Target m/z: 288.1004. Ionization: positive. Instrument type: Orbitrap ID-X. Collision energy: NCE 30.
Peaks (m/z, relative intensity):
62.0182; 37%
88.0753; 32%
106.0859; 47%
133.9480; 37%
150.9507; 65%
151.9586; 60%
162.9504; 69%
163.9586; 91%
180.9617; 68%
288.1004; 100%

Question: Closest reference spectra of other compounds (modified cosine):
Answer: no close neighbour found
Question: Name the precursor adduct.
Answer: [M+Na]+
Question: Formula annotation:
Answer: C14H16FNO3
Question: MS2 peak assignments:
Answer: 88.0753 C4H10NO+
Question: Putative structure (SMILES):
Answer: Cc1ccc(C(=O)N2CCC(C)(C(=O)O)C2)c(F)c1
Question: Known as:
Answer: 1-(2-fluoro-4-methylbenzoyl)-3-methylpyrrolidine-3-carboxylic acid
